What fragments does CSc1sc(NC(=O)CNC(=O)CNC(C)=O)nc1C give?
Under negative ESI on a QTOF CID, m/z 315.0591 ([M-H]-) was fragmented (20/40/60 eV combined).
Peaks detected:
143.9823 100
300.0352 67
315.0588 51
159.0057 28
155.0464 24
216.0273 21
168.0237 19
170.9692 18
201.0036 10
134.0359 6
114.0195 5
111.0565 4
273.0495 3
142.9743 3
158.0284 3
